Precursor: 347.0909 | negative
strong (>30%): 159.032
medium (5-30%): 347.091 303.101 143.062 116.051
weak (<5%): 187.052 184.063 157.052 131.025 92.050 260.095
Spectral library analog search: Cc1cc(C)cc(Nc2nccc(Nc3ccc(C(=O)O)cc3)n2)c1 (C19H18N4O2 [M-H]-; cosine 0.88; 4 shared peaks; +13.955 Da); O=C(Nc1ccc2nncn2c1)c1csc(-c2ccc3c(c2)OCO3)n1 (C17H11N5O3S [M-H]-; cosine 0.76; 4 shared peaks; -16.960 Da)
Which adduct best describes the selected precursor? [M-H]-
What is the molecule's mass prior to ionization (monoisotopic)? 348.0971
Formula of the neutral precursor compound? C17H12N6O3
Rings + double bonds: 15
Suggested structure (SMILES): O=C(O)c1cc(C(=O)Nc2ccc3[nH]nnc3c2)n(-c2ccccc2)n1
Instrument: Bruker timsTOF Pro 2
Energy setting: 20/40/60 eV combined
Collision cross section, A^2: 183.1
